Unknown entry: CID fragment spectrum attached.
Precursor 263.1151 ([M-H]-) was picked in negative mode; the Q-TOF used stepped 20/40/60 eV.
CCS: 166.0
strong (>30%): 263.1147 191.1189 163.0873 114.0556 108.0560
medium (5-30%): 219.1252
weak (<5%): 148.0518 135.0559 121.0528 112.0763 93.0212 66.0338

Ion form [M-H]-; neutral M computed as 263.1151 + 1.0073 = 264.1224.
Within 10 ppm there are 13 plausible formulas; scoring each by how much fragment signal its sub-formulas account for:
C12H16N4O3 +0.5 ppm, 88%
C9H17FN4O4 -3.8 ppm, 41%
C10H21N2O4P -5.7 ppm, 36%
Highest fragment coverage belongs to C12H16N4O3, which deviates by +0.5 ppm and has RDBE 7.
Peak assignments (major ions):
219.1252 C11H15N4O-, loss of carbon dioxide (CO2)
135.0559 C7H7N2O-, loss of C5H8N2O2
114.0556 C5H8NO2-, loss of C7H7N3O
108.0560 C5H6N3-, loss of C7H9NO3
Rough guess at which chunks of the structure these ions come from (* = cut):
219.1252 *C1CCCN1C(=O)Cn1cc(C2CC2)nn1
114.0556 *N1CCCC1C(=O)O
108.0560 *n1cc(C2CC2)nn1
In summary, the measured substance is C1CCN(C(=O)Cn2cc(C3CC3)nn2)C1C(=O)O, of composition C12H16N4O3.
